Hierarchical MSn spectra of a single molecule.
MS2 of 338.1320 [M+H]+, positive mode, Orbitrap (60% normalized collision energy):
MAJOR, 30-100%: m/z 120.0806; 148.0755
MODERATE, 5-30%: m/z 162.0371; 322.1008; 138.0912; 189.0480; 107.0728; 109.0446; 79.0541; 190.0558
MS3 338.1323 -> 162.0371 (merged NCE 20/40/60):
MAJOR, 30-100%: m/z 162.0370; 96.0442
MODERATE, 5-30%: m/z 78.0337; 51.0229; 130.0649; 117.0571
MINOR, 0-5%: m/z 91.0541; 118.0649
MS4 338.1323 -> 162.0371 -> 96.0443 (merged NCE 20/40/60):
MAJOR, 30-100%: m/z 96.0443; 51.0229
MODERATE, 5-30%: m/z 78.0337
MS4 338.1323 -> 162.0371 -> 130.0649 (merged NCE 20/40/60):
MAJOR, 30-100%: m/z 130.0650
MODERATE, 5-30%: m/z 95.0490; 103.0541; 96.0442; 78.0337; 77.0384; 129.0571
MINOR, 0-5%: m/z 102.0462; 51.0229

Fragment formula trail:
C19H20N3OS+ -(C10H12N2O)-> C9H8NS+ -(S)-> C9H8N+
Q: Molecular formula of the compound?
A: C19H19N3OS
Q: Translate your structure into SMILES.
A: CN(C)c1cccc(C(=O)NCc2ccnc(-c3ccsc3)c2)c1
